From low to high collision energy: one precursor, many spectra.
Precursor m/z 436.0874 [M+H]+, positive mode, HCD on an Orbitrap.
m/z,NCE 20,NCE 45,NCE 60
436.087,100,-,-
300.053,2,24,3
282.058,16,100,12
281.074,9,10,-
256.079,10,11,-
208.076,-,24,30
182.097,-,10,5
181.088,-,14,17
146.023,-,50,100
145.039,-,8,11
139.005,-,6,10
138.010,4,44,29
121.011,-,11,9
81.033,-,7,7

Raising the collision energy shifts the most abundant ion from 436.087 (C23H19ClN3O2S+) to 146.023 (C8H4NO2+).
Q: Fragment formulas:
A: 300.053 C15H11ClN3O2+; 282.058 C16H12NO2S+; 281.074 C16H13N2OS+; 256.079 C15H14NOS+; 208.076 C14H10NO+; 182.097 C13H12N+; 181.088 C13H11N+; 146.023 C8H4NO2+
Q: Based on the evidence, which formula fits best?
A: C23H18ClN3O2S
Q: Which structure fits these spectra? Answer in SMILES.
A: O=C(NN=Cc1ccc(Cl)cc1)c1ccc(N2C(=O)CSC2c2ccccc2)cc1
